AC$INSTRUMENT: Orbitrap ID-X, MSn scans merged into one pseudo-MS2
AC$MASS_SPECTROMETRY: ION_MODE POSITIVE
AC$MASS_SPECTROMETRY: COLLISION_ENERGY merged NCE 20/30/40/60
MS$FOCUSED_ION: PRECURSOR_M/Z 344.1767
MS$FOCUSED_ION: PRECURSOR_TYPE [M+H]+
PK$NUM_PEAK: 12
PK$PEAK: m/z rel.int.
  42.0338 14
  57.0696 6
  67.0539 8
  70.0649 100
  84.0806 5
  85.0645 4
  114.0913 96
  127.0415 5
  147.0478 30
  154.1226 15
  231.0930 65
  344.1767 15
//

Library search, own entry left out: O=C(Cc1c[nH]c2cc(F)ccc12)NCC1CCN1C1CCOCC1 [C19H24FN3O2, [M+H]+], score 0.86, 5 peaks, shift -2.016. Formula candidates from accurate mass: C19H22FN3O2 (-0.5 ppm), C9H20F3N9O2 (+0.6 ppm), C21H26ClNO (-2.5 ppm), C14H25N5O3S (+4.7 ppm); 22 CHNOPSFCl formulas within 5 ppm. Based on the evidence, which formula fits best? C19H22FN3O2. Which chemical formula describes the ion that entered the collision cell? C19H23FN3O2+. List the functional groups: amide; tertiary amine; benzene ring; pyridine; aryl fluoride. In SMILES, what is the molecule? O=C(NCC1CCN1C1CCOCC1)c1cc(F)c2ncccc2c1.
